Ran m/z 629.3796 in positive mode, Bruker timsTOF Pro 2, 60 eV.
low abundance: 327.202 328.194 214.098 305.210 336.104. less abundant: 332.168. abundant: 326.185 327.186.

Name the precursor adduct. [2M+Na]+. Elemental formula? C17H25N3O2. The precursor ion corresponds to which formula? C34H50N6NaO4+. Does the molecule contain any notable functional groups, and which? amide. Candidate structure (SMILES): CCc1noc(C2CCC(NC(=O)C3C4CCC3CC4)C2)n1.
